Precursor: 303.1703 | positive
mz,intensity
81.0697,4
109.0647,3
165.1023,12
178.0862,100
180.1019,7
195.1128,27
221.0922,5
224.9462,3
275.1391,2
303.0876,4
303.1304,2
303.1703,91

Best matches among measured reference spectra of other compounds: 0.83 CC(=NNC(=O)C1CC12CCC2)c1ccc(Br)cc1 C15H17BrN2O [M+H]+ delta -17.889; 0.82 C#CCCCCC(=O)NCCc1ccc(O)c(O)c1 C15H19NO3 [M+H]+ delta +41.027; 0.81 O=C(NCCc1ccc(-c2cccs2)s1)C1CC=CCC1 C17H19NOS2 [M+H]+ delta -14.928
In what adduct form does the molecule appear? [M+H]+
Candidate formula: C17H22N2O3
Assign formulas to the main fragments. 221.0922 C11H13N2O3+; 195.1128 C10H15N2O2+; 180.1019 C10H14NO2+; 178.0862 C10H12NO2+; 165.1023 C9H13N2O+
Write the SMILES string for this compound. COc1ccc(C(C)=NNC(=O)C2CC23CCC3)c(OC)c1
What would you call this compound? N'-[1-(2,4-dimethoxyphenyl)ethylidene]spiro[2.3]hexane-1-carbohydrazide
Instrument: Orbitrap ID-X
Collision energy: NCE 20
